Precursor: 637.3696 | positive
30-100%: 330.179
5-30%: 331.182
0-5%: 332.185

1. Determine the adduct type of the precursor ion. [2M+Na]+
2. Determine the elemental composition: C16H25N3O3
3. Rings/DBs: 6
4. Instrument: Bruker timsTOF Pro 2
5. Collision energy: 20 eV
6. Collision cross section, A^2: 249.0
